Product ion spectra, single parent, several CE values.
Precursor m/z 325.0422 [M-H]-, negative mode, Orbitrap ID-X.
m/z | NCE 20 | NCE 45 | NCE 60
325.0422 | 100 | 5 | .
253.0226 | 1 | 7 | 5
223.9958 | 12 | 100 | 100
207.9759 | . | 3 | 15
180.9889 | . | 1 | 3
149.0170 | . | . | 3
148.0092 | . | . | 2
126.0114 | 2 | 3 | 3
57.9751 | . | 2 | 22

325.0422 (C12H13N4O3S2-) is most intense at low collision energy but is overtaken by 223.9958 (C8H6N3OS2-) at high collision energy.
- For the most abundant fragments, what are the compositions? 223.9958 C8H6N3OS2-; 207.9759 C8H4N2OS2-
- Composition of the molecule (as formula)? C12H14N4O3S2
- Structure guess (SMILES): CCOC(=O)N1CCc2c(sc3[nH]c(=S)n(N)c(=O)c23)C1
